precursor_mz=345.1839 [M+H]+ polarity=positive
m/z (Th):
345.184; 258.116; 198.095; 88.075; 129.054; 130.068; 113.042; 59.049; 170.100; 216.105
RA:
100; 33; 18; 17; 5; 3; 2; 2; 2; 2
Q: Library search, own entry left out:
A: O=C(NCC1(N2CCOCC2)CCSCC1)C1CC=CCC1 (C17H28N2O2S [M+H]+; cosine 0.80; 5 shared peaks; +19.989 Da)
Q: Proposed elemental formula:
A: C16H28N2O4S
Q: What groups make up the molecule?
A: ester; amide; tertiary amine; thioether; morpholine
Q: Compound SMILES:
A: CC(=O)OC(C)(C)C(=O)NCC1(N2CCOCC2)CCSCC1
Q: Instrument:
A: Orbitrap ID-X
Q: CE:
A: NCE 20
